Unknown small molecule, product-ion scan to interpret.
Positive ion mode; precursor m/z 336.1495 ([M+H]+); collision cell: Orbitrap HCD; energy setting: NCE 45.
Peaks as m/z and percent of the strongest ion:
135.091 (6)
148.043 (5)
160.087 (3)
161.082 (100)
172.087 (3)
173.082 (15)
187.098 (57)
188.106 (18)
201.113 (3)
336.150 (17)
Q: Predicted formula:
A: C15H21N5O2S
Q: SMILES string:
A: Cc1cc2ncnc(N3CC(CN(C)S(=O)(=O)C4CC4)C3)c2[nH]1
